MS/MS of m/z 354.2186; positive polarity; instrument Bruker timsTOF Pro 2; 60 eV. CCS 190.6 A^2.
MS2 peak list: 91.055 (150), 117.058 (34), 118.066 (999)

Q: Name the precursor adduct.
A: [M+H]+
Q: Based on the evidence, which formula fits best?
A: C21H27N3O2
Q: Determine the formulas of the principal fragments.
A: 118.066 C8H8N+; 117.058 C8H7N+; 91.055 C7H7+
Q: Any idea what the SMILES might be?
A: CC(C)N(C(=O)CNc1ccccc1CC(=O)N(C)C)c1ccccc1
